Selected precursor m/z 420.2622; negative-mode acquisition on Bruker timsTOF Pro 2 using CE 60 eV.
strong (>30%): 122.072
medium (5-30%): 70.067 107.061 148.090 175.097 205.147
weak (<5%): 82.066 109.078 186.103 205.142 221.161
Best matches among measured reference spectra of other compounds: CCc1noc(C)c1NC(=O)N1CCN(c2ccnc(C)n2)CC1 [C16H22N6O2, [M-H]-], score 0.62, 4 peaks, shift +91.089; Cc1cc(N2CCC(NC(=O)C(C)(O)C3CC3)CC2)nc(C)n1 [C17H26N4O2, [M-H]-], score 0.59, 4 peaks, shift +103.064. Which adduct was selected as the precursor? [M+HCOO]-. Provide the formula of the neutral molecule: C20H33N5O2. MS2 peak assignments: 205.147 C11H17N4-; 122.072 C6H8N3-; 107.061 C6H7N2-; 82.066 C5H8N-; 70.067 C4H8N-. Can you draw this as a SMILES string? Cc1cc(N2CCC(NC(=O)NC3CC(C)(C)OC3(C)C)CC2)nc(C)n1.
